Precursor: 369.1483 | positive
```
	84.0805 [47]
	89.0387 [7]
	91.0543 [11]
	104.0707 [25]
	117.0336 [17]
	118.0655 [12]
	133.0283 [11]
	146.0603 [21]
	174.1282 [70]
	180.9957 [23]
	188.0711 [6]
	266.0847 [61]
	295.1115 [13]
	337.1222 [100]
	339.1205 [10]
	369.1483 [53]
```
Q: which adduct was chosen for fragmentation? [M+H]+. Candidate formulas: C12H23Cl2FN8 (+0.9 ppm), C17H24N2O5S (+1.2 ppm), C20H29ClS2 (+3.0 ppm), C14H20N6O6 (-9.3 ppm); 98 CHNOPSFCl formulas within 10 ppm. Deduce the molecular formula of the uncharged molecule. C17H24N2O5S. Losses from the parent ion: CH4O (methanol) to 337.1222. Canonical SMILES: COC(=O)CCNC(=O)Cc1ccc(S(=O)(=O)N2CCCCC2)cc1. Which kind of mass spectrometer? Bruker timsTOF Pro 2. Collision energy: stepped 20/40/60 eV. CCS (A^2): 196.6.
